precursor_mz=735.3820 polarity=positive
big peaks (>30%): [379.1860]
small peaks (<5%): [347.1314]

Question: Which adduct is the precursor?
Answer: [2M+Na]+
Question: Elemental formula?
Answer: C18H24N6O2
Question: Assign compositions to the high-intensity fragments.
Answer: 379.1860 C18H24N6NaO2+
Question: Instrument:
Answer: Bruker timsTOF Pro 2
Question: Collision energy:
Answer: 40 eV
Question: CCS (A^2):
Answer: 266.4
